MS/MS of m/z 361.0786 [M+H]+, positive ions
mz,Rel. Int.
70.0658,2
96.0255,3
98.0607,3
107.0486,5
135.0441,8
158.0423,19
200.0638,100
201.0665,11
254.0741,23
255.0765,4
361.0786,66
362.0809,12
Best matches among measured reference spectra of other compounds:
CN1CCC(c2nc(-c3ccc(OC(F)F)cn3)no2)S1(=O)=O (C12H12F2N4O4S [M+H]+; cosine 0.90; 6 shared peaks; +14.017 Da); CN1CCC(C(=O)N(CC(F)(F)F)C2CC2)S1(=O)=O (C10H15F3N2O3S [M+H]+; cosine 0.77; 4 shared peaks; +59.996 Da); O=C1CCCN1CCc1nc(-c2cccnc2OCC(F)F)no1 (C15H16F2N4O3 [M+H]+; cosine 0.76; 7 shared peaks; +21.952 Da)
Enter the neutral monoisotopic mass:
360.0704
Formula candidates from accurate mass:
C12H12F3N6O2P (+0.5 ppm), C8H18ClFN8OS2 (-1.2 ppm), C13H14F2N4O4S (+2.6 ppm), C14H23Cl2FO3S (-4.4 ppm), C10H16Cl2F2N6O2 (+9.3 ppm); 141 CHNOPSFCl formulas within 10 ppm
Elemental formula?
C13H14F2N4O4S
Which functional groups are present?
sulfonamide, pyridine
Best-matching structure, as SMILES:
CN1CCC(c2nc(-c3ccc(OCC(F)F)cn3)no2)S1(=O)=O
MS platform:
Bruker timsTOF Pro 2
Energy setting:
20/40/60 eV combined
CCS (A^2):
183.5
